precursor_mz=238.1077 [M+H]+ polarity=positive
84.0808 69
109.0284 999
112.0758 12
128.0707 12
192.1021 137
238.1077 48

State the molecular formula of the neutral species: C12H15NO4. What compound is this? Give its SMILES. Cc1ccc(C(=O)N2CCC(C)(C(=O)O)C2)o1. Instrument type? Orbitrap ID-X. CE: NCE 30%.
